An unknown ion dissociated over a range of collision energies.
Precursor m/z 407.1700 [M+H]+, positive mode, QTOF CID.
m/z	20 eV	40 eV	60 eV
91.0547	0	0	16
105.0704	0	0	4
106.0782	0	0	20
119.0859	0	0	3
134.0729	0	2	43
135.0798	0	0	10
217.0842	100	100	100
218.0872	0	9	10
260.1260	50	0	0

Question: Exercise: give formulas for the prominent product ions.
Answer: 260.1260 C13H17F3NO+, 217.0842 C11H12F3O+, 91.0547 C7H7+
Question: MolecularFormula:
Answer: C20H21F3N4O2
Question: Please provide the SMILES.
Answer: Cc1cc(CN(C)Cc2nc(-c3ccccn3)no2)cc(C)c1OCC(F)(F)F
